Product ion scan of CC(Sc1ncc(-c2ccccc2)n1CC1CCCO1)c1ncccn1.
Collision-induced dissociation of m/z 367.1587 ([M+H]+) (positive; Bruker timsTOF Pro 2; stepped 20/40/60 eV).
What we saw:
strong (>30%): 367.1591 [C20H23N4OS+] 176.0410 [C9H8N2S+] 177.0482 [C9H9N2S+]
medium (5-30%): 261.1061 [C14H17N2OS+] 118.0656 178.0452 107.0608 [C6H7N2+] 175.0334 [C9H7N2S+] 149.0299
weak (<5%): 117.0579 85.0651 [C5H9O+] 145.0762 [C9H9N2+] 283.1012 [C15H15N4S+] 108.0682 [C6H8N2+] 104.0499 139.0330 [C6H7N2S+]
CCS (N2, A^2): 186.8
